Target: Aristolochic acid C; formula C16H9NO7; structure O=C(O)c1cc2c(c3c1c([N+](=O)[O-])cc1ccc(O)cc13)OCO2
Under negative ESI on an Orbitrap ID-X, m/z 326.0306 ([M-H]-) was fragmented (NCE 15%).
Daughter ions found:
280.037/1.00 "C16H8O5-", 236.047/0.18 "C15H8O3-", 326.030/0.13 "C16H8NO7-", 252.042/0.03 "C15H8O4-", 239.034/0.03 "C14H7O4-"
